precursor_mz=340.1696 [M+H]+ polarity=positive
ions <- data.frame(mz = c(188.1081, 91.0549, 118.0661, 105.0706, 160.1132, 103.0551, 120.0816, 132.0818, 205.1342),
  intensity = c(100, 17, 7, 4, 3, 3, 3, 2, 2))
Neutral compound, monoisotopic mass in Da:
339.1617
Write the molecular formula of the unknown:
C16H25N3O3S
Formula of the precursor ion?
C16H26N3O3S+
Can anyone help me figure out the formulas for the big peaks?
188.1081 C12H14NO+, 160.1132 C11H14N+, 120.0816 C8H10N+, 118.0661 C8H8N+, 105.0706 C8H9+, 103.0551 C8H7+, 91.0549 C7H7+
What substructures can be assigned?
lactam; sulfonamide; benzene ring
Output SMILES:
CC(C)N(C)S(=O)(=O)NCc1ccc(CN2CCCC2=O)cc1
Instrument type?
Bruker timsTOF Pro 2
Energy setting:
20/40/60 eV combined
CCS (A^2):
170.4
